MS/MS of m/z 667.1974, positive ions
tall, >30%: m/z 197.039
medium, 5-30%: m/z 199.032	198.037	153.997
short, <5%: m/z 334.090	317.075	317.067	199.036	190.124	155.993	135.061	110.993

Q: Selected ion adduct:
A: [2M+H]+
Q: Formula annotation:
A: C16H16FN3O2S
Q: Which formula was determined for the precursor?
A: C32H33F2N6O4S2+
Q: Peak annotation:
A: 317.075 C16H14FN2O2S+
Q: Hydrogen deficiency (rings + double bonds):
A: 10
Q: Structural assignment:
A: NC(=O)c1ccc(C(=O)N2CCNCC2c2cccc(F)c2)s1
Q: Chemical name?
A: 5-[2-(3-fluorophenyl)piperazine-1-carbonyl]thiophene-2-carboxamide
Q: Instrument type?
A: Bruker timsTOF Pro 2
Q: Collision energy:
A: 60 eV
Q: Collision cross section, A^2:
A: 248.3
